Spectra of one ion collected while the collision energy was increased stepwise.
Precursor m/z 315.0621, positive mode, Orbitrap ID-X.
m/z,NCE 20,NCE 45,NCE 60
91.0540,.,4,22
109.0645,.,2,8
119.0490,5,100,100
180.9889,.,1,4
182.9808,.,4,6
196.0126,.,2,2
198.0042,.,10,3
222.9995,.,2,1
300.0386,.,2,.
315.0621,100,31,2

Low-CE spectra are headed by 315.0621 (C16H15N2OS2+); high-CE spectra are headed by 119.0490 (C8H7O+).
Question: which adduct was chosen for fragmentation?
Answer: [M+H]+
Question: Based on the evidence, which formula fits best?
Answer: C16H14N2OS2
Question: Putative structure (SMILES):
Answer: CSc1nc2ccc(NC(=O)c3ccccc3C)cc2s1
Question: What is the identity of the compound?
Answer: 2-methyl-N-[2-(methylsulfanyl)-1,3-benzothiazol-6-yl]benzamide
